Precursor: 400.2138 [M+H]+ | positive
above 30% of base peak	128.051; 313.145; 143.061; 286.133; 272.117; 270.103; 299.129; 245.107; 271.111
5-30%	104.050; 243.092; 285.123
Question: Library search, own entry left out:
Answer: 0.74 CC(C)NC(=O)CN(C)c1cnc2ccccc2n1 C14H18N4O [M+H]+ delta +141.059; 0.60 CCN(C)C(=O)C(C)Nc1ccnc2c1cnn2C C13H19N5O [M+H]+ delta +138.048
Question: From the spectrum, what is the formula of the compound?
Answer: C24H25N5O
Question: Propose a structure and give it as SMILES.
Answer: OCCN1CCN(c2cc(-c3ccccc3)nc3c(-c4ccccc4)cnn23)CC1
Question: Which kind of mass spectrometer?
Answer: Bruker timsTOF Pro 2
Question: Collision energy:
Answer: 60 eV
Question: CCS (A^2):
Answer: 205.9
